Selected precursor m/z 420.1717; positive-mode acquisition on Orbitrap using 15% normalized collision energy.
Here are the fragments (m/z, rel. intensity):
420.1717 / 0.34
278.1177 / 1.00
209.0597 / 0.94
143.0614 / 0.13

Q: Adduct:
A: [M+H]+
Q: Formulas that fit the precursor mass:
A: C24H22FN3O3 (-0.2 ppm), C21H26ClF4NO (+1.2 ppm), C14H29NO13 (+1.3 ppm), C18H27ClF5NO2 (-1.5 ppm), C11H30ClN9O2S2 (-2.0 ppm); 74 CHNOPSFCl formulas within 5 ppm
Q: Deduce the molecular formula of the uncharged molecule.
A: C24H22FN3O3
Q: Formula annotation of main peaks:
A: 278.1177 C18H16NO2+; 209.0597 C14H9O2+; 143.0614 C6H8FN2O+
Q: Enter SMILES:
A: CCc1ncnc(OC2CCN(C(=O)c3ccccc3C(=O)c3ccccc3)C2)c1F
